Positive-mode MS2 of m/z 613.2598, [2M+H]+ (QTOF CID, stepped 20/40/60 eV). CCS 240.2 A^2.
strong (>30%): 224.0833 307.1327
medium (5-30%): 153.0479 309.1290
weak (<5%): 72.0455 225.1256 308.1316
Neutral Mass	306.1247
Formula	C15H19ClN4O
Rdbe	8
Smiles	Cc1nncn1CCNC(=O)C(C)(C)c1cccc(Cl)c1
